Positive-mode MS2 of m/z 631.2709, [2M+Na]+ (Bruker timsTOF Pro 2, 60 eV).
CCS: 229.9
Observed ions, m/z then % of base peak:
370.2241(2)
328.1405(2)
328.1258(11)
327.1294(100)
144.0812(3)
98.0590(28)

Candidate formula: C14H19F3N2O2
Exercise: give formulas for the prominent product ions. 98.0590 C5H8NO+
Substructures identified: alcohol, urea, benzene ring, trifluoromethyl
What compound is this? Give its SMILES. CC(Cc1ccccc1C(F)(F)F)NC(=O)N(C)CCO
